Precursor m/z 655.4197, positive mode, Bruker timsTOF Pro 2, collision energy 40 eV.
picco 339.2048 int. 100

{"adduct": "[2M+Na]+", "formula": "C19H28N2O2"}
